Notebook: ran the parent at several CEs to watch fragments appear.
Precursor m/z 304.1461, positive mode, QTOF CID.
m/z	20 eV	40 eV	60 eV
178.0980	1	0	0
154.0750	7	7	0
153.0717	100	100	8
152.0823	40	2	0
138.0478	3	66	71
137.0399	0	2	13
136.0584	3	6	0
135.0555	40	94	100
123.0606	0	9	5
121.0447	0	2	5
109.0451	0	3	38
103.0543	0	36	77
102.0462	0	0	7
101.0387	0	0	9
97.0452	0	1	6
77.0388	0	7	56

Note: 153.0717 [C9H10FO+] is the top peak at low CE, replaced by 135.0555 [C7H7N2O+] once the energy is high.
- Ion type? [M+H]+
- What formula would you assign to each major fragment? 153.0717 C9H10FO+; 152.0823 C7H10N3O+; 137.0399 C8H6FO+; 135.0555 C7H7N2O+; 109.0451 C7H6F+; 103.0543 C8H7+; 77.0388 C6H5+
- Formula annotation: C16H18FN3O2
- Putative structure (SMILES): COc1ccc(F)cc1C(C)NC(=O)c1cc2n(n1)CCC2
